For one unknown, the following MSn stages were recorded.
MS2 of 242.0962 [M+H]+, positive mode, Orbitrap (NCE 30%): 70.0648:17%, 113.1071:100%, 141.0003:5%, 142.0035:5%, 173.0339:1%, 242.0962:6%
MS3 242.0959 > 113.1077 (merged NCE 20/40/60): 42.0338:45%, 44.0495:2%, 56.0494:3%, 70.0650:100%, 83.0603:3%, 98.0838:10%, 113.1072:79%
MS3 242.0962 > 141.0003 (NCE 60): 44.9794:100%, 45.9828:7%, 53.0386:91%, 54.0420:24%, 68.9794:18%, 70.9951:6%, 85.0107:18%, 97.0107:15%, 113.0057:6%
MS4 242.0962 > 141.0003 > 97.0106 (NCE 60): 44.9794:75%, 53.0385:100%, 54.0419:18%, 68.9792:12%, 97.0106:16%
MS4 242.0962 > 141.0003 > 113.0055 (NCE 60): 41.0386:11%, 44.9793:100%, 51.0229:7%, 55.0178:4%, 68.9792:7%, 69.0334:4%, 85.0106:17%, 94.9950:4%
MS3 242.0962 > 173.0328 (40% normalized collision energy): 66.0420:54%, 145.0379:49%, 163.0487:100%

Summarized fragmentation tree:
C10H16N3O2S+ -(C4H3NO2S)-> C6H13N2+
Formula	C10H15N3O2S
Smiles	CN1CCN(Cc2nc(C(=O)O)cs2)CC1
